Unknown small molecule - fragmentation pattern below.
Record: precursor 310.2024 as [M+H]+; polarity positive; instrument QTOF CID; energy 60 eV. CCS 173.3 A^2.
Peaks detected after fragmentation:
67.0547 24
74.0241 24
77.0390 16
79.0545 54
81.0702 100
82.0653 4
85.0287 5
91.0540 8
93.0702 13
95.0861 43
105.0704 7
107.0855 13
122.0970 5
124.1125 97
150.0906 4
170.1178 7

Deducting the [M+H]+ adduct from the precursor gives 310.2024 - 1.0073 = 309.1951 Da.
Searched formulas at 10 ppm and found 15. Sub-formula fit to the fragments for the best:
C18H23N5 -0.7 ppm, 91%
C17H27NO4 +3.6 ppm, 99%
C15H24FN5O -4.4 ppm, 93%
With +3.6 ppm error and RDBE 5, C17H27NO4 fits the fragments better than the alternatives.
The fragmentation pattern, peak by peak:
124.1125 C8H14N+, loss of C9H14O4
95.0861 C7H11+, loss of C10H17NO4
81.0702 C6H9+, loss of C11H19NO4
79.0545 C6H7+, loss of C11H21NO4
74.0241 C2H4NO2+, loss of C15H24O2
Final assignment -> 1-[3-(5-methyloxolan-2-yl)propanoyl]-octahydro-1H-indole-2-carboxylic acid, C17H27NO4, CC1CCC(CCC(=O)N2C(C(=O)O)CC3CCCCC32)O1
Remember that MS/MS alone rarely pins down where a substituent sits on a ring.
